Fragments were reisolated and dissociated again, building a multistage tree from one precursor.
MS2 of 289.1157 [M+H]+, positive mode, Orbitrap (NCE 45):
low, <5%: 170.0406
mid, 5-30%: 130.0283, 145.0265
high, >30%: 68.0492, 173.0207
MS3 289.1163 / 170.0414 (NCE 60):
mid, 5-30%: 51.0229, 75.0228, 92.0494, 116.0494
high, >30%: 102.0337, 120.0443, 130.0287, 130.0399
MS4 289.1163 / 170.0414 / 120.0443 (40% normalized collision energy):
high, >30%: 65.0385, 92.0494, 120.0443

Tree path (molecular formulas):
C13H16F3N2O2+, minus C5H10FNO gives C8H6F2NO+, minus CF2 gives C7H6NO+
Formula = C13H15F3N2O2
Smiles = COC1CNCC1NC(=O)c1ccccc1C(F)(F)F
